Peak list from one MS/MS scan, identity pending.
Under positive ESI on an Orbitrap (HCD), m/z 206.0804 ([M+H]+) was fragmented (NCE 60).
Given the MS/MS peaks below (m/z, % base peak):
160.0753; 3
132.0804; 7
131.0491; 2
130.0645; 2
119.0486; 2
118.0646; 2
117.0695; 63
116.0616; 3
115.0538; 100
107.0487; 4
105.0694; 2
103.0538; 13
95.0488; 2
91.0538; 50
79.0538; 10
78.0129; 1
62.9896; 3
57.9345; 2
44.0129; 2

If [M+H]+ is correct, the neutral compound is 206.0804 - 1.0073 = 205.0731 Da.
Got 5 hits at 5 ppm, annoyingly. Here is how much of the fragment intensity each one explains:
C5H12N5O2P +1.3 ppm, 92%
C9H13F2NS -2.7 ppm, 23%
C11H11NO3 -3.8 ppm, 97%
In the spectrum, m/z 130.0645 is attributed to C9H8N+ from C11H11NO3, which C5H12N5O2P cannot reproduce.
The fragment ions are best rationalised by C11H11NO3 (delta -3.8 ppm, RDBE 7).
With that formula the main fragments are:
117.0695 C9H9+, loss of C2H3NO3
115.0538 C9H7+, loss of C2H5NO3
103.0538 C8H7+, loss of C3H5NO3
91.0538 C7H7+, loss of C4H5NO3
79.0538 C6H7+, loss of C5H5NO3
Suggested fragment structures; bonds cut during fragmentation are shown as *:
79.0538 *c1ccccc1
Our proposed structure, O=C1CC(C(=O)O)(c2ccccc2)CN1, matches the formula C11H11NO3.
